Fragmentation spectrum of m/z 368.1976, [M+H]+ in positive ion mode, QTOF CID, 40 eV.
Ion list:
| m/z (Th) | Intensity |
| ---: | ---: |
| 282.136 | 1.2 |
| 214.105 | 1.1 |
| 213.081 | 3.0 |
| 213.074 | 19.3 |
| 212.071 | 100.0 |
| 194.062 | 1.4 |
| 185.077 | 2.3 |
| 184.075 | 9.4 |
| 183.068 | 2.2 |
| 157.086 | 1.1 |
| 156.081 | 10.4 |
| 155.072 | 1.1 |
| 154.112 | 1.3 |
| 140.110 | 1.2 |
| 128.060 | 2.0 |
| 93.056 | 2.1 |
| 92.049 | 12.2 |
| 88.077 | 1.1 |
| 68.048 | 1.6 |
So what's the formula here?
C21H25N3O3
Substructures:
amide, tertiary amine, benzene ring, pyridine, morpholine, pyrrolidine
Any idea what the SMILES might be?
O=C(c1cccc(OCc2cccnc2)c1)N1CCC(N2CCOCC2)C1
What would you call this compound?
4-(1-{3-[(pyridin-3-yl)methoxy]benzoyl}pyrrolidin-3-yl)morpholine
